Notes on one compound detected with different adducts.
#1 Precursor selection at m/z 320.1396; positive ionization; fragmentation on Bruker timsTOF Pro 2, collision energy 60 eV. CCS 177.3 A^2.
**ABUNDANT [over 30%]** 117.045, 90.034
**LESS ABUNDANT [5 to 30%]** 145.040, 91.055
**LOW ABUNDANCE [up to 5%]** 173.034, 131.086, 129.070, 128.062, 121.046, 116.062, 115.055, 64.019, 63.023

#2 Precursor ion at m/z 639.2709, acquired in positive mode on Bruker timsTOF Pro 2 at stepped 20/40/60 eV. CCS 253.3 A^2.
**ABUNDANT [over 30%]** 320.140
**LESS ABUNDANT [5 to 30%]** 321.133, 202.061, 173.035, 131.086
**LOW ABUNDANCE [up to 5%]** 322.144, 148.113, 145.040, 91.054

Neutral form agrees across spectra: 319.1323 from 320.1396 as [M+H]+; 319.1318 from 639.2709 as [2M+H]+.
Q: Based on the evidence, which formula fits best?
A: C19H17N3O2
Q: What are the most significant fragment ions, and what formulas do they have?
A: from the [M+H]+ precursor, 145.040 C8H5N2O+; 117.045 C7H5N2+; 91.055 C7H7+
Q: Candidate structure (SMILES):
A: O=C(c1n[nH]c(=O)c2ccccc12)N1CCC(c2ccccc2)C1
Q: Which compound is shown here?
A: 4-(3-phenylpyrrolidine-1-carbonyl)-1,2-dihydrophthalazin-1-one
